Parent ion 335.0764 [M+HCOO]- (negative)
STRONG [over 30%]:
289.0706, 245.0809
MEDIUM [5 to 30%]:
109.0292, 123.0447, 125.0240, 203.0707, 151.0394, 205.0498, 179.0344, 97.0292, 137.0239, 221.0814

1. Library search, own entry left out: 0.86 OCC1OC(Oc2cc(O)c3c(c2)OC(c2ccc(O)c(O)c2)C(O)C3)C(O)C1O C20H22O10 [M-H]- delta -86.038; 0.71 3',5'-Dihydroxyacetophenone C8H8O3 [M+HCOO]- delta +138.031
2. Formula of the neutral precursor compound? C15H14O6
3. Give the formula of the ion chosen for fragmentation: C16H15O8-
4. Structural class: Flavans
5. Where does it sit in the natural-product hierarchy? Shikimates and Phenylpropanoids / Flavonoids
6. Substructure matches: phenol, alcohol, benzene ring
7. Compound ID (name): (+)-catechin
8. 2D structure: Oc1cc(O)c2c(c1)OC(c1ccc(O)c(O)c1)C(O)C2
9. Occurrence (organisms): Camellia sinensis, Vitis vinifera, Malus pumila, Malus domestica, among others
10. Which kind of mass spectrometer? Orbitrap ID-X, MSn scans merged into one pseudo-MS2
11. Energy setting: stepped or merged NCE 15/20/40/60
